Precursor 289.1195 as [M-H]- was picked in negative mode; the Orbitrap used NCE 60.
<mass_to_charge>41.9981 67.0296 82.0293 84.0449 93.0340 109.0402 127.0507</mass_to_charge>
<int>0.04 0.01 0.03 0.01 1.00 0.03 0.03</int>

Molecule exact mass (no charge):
290.1267
What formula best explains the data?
C15H18N2O4
Which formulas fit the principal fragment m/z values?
127.0507 C5H7N2O2-, 109.0402 C5H5N2O-, 93.0340 C6H5O-, 82.0293 C4H4NO-, 41.9981 CNO-
What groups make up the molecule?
amide, imide, benzene ring
Putative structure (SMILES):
O=C1CCC(NC(=O)CCCOc2ccccc2)C(=O)N1
